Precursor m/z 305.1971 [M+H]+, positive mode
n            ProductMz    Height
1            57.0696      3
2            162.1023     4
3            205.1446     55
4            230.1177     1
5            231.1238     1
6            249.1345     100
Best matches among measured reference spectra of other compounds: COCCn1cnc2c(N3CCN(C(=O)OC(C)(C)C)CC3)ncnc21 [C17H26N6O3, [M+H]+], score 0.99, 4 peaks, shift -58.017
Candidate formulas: C16H24N4O2 (-0.3 ppm), C11H25ClN8 (+2.5 ppm), C9H24N10S (-2.6 ppm); 8 CHNOPSFCl formulas within 5 ppm
Elemental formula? C16H24N4O2
Label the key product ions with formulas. 249.1345 C12H17N4O2+, 205.1446 C11H17N4+, 162.1023 C9H12N3+
SMILES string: CC(C)(C)OC(=O)N1CCN(c2ccc(C3CC3)nn2)CC1
Instrument: Orbitrap ID-X
Collision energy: NCE 30
